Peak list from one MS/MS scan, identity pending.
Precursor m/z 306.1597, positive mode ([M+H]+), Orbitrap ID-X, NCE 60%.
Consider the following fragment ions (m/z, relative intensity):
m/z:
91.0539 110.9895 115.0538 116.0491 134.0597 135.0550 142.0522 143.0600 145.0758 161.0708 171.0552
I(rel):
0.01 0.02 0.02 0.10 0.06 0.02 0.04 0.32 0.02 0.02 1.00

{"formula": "C19H19N3O", "name": "N-(2-ethyl-6-methylphenyl)-4-pyrazol-1-ylbenzamide", "smiles": "CCc1cccc(C)c1NC(=O)c1ccc(-n2cccn2)cc1"}
